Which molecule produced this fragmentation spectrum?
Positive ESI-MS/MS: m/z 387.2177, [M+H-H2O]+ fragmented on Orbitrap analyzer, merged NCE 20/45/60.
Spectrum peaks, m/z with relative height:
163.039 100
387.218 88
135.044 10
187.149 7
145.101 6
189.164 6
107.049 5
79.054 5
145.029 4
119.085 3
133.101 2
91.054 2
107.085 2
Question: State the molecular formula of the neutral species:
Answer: C23H32O6
Question: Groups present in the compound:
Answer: carboxylic acid; ester; alcohol
Question: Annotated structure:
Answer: CC=CC=CC=CC(=O)OC1C=C(CO)C(O)(C(=O)O)C2(C)CCCC(C)(C)C12
Question: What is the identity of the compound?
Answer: Ustusoic acid A
Question: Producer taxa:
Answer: Aspergillus ustus
